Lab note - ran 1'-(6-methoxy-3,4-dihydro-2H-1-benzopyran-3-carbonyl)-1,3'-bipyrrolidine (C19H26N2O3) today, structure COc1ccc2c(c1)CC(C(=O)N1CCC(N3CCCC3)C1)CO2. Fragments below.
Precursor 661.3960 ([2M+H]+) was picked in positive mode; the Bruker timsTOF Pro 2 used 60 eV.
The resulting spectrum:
124.1123 <8>
139.0853 <13>
260.1279 <48>
301.1901 <8>
331.2035 <100>
Collision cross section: 241.6
